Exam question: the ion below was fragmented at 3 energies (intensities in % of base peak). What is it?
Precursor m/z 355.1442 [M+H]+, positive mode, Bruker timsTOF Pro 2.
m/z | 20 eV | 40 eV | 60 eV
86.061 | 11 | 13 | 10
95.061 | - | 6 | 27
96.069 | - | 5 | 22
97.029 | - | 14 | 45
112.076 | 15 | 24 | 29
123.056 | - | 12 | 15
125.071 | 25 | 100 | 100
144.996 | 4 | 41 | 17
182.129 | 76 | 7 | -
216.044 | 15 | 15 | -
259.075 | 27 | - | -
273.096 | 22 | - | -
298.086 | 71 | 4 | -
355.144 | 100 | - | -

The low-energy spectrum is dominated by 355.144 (C15H23N4O4S+), the high-energy spectrum by 125.071 (C6H9N2O+).
1. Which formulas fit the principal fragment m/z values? 298.086 C12H16N3O4S+, 259.075 C10H15N2O4S+, 182.129 C9H16N3O+, 144.996 C5H5O3S+, 125.071 C6H9N2O+, 123.056 C6H7N2O+, 112.076 C6H10NO+, 96.069 C5H8N2+
2. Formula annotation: C15H22N4O4S
3. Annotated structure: Cc1ccc(S(=O)(=O)NCC2OCCN(C)C2c2ccnn2C)o1
